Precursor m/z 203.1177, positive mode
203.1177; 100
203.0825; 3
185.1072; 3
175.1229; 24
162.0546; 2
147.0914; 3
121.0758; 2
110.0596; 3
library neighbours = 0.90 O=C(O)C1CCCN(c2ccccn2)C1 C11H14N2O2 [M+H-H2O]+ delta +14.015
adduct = [M+H-H2O]+
neutral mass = 220.1212
formula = C12H16N2O2
fragments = 175.1229 C11H15N2+
smiles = Cc1ccc(N2CCCC(C(=O)O)C2)nc1
name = 1-(5-METHYLPYRIDIN-2-YL)PIPERIDINE-3-CARBOXYLIC ACID
instrument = Orbitrap ID-X
collision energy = 20% (normalized)
